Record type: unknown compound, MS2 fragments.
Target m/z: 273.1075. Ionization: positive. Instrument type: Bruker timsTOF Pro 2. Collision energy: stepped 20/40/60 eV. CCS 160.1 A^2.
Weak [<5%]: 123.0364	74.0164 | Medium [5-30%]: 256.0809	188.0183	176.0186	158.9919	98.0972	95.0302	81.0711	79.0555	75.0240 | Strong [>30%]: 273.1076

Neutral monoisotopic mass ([M+H]+): 273.1075 - 1.0073 = 272.1002 Da
formula_candidates=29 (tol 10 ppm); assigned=C12H17FN2O2S; error=+2.7 ppm; rdbe=5
Which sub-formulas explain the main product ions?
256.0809 C12H15FNO2S+, loss of ammonia (H3N)
188.0183 C7H7FNO2S+, loss of C5H11N
176.0186 C6H7FNO2S+, loss of C6H11N
158.9919 C6H4FO2S+, loss of C6H14N2
98.0972 C6H12N+, loss of C6H6FNO2S
95.0302 C6H4F+, loss of C6H14N2O2S
81.0711 C6H9+, loss of C6H9FN2O2S
Substructures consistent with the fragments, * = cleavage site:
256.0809 *CC1CCCC1NS(=O)(=O)c1ccccc1F
188.0183 *C(*)NS(=O)(=O)c1ccccc1F
176.0186 *NS(=O)(=O)c1ccccc1F
158.9919 *S(=O)(=O)c1ccccc1F
Formula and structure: C12H17FN2O2S; NCC1CCCC1NS(=O)(=O)c1ccccc1F
